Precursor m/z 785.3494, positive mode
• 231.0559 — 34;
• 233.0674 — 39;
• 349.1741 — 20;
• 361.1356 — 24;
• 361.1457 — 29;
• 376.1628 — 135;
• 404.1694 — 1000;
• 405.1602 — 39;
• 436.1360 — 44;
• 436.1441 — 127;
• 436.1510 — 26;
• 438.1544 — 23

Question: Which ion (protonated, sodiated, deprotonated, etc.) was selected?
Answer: [2M+Na]+
Question: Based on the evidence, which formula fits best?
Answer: C20H23N5O3
Question: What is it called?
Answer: 8-{4-[(2S,4S)-4-methoxy-2-(methoxymethyl)pyrrolidine-1-carbonyl]-5-methyl-1H-1,2,3-triazol-1-yl}quinoline
Question: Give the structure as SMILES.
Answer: c1cc(-n2nnc(C(=O)N3CC(OC)CC3COC)c2C)c2ncccc2c1
Question: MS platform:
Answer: Bruker timsTOF Pro 2
Question: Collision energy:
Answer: 40 eV
Question: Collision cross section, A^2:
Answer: 273.9
